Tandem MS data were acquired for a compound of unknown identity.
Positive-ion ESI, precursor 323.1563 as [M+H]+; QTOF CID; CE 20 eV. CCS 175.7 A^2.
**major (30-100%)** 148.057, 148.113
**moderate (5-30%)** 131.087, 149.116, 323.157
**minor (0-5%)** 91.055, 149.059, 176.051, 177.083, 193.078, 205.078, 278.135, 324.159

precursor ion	C20H20FN2O+
fragments	193.078 C10H10FN2O+; 148.057 C9H7FN+
formula	C20H19FN2O
rdbe	12
smiles	O=C(Cc1c[nH]c2ccc(F)cc12)NCC1(c2ccccc2)CC1
